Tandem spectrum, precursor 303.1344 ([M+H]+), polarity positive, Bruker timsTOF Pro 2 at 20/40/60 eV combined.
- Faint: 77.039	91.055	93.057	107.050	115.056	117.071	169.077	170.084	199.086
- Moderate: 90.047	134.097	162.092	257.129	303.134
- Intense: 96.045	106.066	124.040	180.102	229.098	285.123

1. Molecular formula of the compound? C16H18N2O4
2. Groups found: carboxylic acid; amide; benzene ring
3. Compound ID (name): 2-methyl-3-{4-[2-(5-methyl-1,2-oxazol-3-yl)acetamido]phenyl}propanoic acid
4. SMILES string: Cc1cc(CC(=O)Nc2ccc(CC(C)C(=O)O)cc2)no1
